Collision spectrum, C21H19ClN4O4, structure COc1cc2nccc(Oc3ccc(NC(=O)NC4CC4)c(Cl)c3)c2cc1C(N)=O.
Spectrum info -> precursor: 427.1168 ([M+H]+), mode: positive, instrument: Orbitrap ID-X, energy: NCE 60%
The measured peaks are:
strong (>30%): 202.074 312.031 370.060 [C18H13ClN3O4+]
medium (5-30%): 170.048 187.050 [C10H7N2O2+] 219.077 [C11H11N2O3+] 234.064 284.036 327.017 338.034 [C17H9ClN3O3+] 344.081 [C17H15ClN3O3+]
weak (<5%): 91.054 283.028 [C15H8ClN2O2+] 286.053 310.015 327.054 [C17H12ClN2O3+]
